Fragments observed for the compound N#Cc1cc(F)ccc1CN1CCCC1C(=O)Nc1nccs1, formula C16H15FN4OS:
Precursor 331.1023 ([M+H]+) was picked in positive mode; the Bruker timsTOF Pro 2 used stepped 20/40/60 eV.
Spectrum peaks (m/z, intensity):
107.0295	7	C7H4F+
134.0407	100	C8H5FN+
203.0987	91	C12H12FN2+
331.1028	17	C16H16FN4OS+
Ion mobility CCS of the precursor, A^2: 169.1
